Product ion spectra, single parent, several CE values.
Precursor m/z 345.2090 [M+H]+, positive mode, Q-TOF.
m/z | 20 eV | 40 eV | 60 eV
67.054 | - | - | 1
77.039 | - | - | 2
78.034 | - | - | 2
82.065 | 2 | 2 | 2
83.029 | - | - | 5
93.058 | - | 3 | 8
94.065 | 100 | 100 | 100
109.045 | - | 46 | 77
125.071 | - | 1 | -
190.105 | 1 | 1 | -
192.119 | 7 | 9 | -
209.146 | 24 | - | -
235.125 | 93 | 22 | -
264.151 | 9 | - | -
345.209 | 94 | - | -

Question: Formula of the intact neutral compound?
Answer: C19H25FN4O
Question: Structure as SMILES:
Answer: Cn1cccc1CNC(=O)NC1CCN(Cc2ccccc2F)CC1
Question: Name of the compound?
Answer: 1-{1-[(2-fluorophenyl)methyl]piperidin-4-yl}-3-[(1-methyl-1H-pyrrol-2-yl)methyl]urea
